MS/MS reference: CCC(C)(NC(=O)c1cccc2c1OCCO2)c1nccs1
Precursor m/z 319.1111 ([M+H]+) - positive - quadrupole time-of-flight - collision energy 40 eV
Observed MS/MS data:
m/z (Th) | Relative | ion
79.054 | 0.024 | C6H7+
98.006 | 0.158 | 
107.013 | 0.091 | C6H3O2+
107.050 | 0.037 | C7H7O+
112.022 | 0.036 | C5H6NS+
125.030 | 0.076 | C6H7NS+
135.044 | 0.041 | C8H7O2+
137.060 | 0.076 | C8H9O2+
140.054 | 0.887 | C7H10NS+
142.050 | 0.046 | 
163.040 | 1.000 | C9H7O3+
180.066 | 0.061 | C9H10NO3+
